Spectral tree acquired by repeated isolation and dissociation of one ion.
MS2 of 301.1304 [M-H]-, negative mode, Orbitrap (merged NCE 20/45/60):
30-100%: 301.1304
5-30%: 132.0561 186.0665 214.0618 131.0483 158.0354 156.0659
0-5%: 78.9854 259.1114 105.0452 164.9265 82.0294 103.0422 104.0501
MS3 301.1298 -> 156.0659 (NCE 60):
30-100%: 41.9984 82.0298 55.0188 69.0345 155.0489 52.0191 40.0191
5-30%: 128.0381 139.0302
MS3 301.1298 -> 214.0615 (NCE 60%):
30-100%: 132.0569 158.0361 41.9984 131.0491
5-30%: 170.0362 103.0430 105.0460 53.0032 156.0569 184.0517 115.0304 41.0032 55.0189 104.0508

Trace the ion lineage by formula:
C15H17N4O3- -(C8H7N3)-> C7H10NO3-
C15H17N4O3- -(C4H9NO)-> C11H8N3O2-
- Formula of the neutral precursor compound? C15H18N4O3
- Write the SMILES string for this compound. COCCN1CC(C(=O)Nc2ccc3[nH]ncc3c2)CC1=O
